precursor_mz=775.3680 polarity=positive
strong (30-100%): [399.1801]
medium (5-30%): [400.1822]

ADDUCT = [2M+Na]+
NEUTRAL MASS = 376.1899
FORMULA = C22H24N4O2
INSTRUMENT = Bruker timsTOF Pro 2
COLLISION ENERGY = 20 eV
CCS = 275.3
